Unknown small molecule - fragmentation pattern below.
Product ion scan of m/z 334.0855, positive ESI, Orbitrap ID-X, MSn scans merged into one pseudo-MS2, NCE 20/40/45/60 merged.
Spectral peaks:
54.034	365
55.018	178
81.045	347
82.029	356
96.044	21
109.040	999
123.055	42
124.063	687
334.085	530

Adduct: [M+H]+
Neutral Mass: 333.0783
Precursor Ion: C15H16N3O4S+
Fragments: 124.063 C6H8N2O+, 109.040 C5H5N2O+, 54.034 C3H4N+
Formula: C15H15N3O4S
Rdbe: 10
Groups: lactam; methoxy; sulfonamide; benzene ring; pyridine
Smiles: COc1ccc(NS(=O)(=O)c2ccc3c(c2)CC(=O)N3C)cn1
